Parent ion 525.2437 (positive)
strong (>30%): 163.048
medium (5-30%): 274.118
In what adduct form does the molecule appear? [2M+Na]+
Neutral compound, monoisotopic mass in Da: 251.1270
Chemical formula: C12H17N3O3
Structure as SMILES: Cc1cc(C(=O)N(C2CC2)C(C)C(=O)O)nn1C
MS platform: Bruker timsTOF Pro 2
Which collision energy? 40 eV
Collision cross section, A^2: 223.2
